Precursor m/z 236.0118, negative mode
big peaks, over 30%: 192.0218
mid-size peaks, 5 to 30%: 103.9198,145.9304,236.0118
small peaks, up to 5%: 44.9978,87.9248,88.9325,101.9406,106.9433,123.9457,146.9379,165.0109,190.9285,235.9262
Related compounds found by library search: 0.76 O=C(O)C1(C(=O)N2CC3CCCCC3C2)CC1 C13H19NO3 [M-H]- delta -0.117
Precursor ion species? [M-H]-
Possible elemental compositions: C11H8ClNO3 (-0.8 ppm), C5H9ClN5O2P (+3.5 ppm), C5H11F3NO2PS (-4.0 ppm), C6H11ClF3NOS (-4.7 ppm), C7H9FNO5P (-4.9 ppm); 12 CHNOPSFCl formulas within 5 ppm
What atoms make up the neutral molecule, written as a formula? C11H8ClNO3
Assigned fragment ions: 192.0218 C10H7ClNO-
IHD? 8
MS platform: Orbitrap ID-X
Collision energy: 15% (normalized)
